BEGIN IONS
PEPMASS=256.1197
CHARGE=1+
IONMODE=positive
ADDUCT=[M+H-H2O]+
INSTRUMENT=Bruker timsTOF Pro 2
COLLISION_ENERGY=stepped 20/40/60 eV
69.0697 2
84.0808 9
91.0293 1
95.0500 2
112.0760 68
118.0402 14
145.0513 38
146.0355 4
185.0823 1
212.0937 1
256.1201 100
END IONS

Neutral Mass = 273.1226
Fragments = 146.0355 C7H4N3O+, 145.0513 C7H5N4+, 118.0402 C6H4N3+, 112.0760 C6H10NO+, 84.0808 C5H10N+
Diagnostic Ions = 84.0808 = tetrahydropyridinium (piperidine type)
Formula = C13H15N5O2
Groups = amide; lactam; pyridine; imidazole
Smiles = CC1NC(=O)CCC1NC(=O)c1ccc2nc[nH]c2n1
